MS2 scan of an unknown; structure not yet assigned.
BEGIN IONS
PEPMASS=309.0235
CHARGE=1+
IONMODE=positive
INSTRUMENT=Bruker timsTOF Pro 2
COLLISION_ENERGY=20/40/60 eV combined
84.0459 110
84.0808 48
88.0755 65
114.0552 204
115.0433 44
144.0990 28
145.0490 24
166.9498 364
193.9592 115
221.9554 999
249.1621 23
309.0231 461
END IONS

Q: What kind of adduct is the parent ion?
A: [M+H]+
Q: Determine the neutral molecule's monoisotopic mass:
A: 308.0160
Q: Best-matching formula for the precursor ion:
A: C13H14BrN2O2+
Q: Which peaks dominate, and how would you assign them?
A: 221.9554 C9H5BrNO+; 193.9592 C8H5BrN+; 114.0552 C5H8NO2+; 88.0755 C4H10NO+; 84.0459 C4H6NO+
Q: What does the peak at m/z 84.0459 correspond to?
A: C4H6NO+
Q: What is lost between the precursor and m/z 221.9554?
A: C4H9NO
Q: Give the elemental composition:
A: C13H13BrN2O2
Q: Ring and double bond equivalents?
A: 8
Q: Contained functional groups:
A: amide; alcohol; benzene ring; indole; aryl bromide
Q: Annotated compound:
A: 1-(4-bromo-1H-indole-2-carbonyl)-3-methylazetidin-3-ol
Q: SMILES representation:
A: C1N(C(=O)c2cc3c(Br)cccc3[nH]2)CC1(C)O
